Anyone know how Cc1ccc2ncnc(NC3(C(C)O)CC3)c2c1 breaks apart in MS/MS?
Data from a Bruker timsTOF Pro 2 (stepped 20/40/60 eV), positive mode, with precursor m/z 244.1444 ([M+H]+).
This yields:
**strong, 30-100%** 244.145 226.134 198.103 184.087 144.069 117.058
**medium, 5-30%** 209.108 171.092 159.092 143.061 116.050 89.039
